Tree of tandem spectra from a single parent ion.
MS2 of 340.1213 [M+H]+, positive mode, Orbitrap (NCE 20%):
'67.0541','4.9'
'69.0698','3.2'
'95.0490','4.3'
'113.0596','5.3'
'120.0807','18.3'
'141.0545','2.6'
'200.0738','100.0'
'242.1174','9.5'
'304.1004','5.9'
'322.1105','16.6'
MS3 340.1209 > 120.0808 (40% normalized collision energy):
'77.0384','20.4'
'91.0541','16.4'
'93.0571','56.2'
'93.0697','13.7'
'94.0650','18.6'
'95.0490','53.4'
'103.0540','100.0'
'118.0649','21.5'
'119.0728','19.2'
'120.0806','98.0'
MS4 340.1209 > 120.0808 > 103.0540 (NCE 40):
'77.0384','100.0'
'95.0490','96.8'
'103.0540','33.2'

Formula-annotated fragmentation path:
C16H22NO5S+ -(C8H12O5S)-> C8H10N+ -(H3N)-> C8H7+
1. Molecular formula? C16H21NO5S
2. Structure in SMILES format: O=S(C)(=O)CCc1ccc(NC(=O)C2(C(=O)O)CCCC2)cc1
